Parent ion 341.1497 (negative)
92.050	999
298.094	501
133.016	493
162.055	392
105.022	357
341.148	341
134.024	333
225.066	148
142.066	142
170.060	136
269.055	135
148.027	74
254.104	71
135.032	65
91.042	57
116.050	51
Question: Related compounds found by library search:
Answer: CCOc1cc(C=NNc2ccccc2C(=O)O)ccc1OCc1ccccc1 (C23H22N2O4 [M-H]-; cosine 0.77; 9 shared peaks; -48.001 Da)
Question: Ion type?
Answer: [M-H]-
Question: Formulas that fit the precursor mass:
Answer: C13H23N6O3P (+0.1 ppm), C19H22N2O4 (-2.9 ppm), C11H24ClFN6O3 (-3.7 ppm), C12H27N2O7P (+4.1 ppm), C17H21F3N2O2 (+4.3 ppm); 26 CHNOPSFCl formulas within 5 ppm
Question: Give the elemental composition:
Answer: C19H22N2O4
Question: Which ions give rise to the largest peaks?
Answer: 298.094 C16H14N2O4-, 225.066 C13H9N2O2-, 162.055 C9H8NO2-, 134.024 C7H4NO2-, 92.050 C6H6N-
Question: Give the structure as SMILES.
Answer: CCOc1cc(C=NNc2ccccc2C(=O)O)ccc1OC(C)C
Question: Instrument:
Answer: Orbitrap ID-X, MSn scans merged into one pseudo-MS2
Question: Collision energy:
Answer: stepped or merged NCE 20/30/40/60
